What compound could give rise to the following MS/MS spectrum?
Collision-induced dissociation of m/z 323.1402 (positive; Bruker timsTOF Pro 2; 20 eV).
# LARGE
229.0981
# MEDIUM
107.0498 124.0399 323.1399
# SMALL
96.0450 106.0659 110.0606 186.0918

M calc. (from [M+H]+): 323.1402 - 1.0073 = 322.1329 Da
The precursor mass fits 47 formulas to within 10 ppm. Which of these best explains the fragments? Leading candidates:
C16H19FN2O4 +0.1 ppm, 100%
C12H18N8OS +1.5 ppm, 100%
C19H18N2O3 +3.7 ppm, 100%
C9H16F2N8O3 +4.9 ppm, 100%
Equal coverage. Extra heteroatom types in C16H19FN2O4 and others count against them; C19H18N2O3 stands (+3.7 ppm, RDBE 12).
Annotated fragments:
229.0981 C13H13N2O2+, loss of C6H6O
124.0399 C6H6NO2+, loss of C13H13NO
107.0498 C7H7O+, loss of C12H12N2O2
Structural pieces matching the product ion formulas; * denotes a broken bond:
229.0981 *Cc1ccc(NC(=O)c2oc(C)nc2C)cc1
124.0399 *C(=O)c1oc(C)nc1C
107.0498 *COc1ccccc1
Result: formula C19H18N2O3, SMILES Cc1nc(C)c(C(=O)Nc2ccc(COc3ccccc3)cc2)o1
